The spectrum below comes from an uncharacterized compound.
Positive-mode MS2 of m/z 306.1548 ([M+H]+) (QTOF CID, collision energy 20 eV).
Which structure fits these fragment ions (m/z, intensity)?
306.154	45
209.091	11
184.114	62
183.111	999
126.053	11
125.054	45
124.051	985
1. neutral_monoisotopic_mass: 305.1463
2. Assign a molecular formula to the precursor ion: C12H19F3N5O+
3. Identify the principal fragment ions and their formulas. 183.111 C7H14F3N2+, 124.051 C5H6N3O+
4. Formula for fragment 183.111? C7H14F3N2+
5. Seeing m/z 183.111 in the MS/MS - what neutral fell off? C5H5N3O
6. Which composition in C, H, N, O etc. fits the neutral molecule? C12H18F3N5O
7. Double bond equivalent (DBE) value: 5
8. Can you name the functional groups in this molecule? tertiary amine; urea; piperazine; pyrazole; trifluoromethyl
9. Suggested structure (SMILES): CC1CN(C(=O)Nc2ccn(C)n2)CCN1CC(F)(F)F
10. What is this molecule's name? 3-methyl-N-(1-methyl-1H-pyrazol-3-yl)-4-(2,2,2-trifluoroethyl)piperazine-1-carboxamide
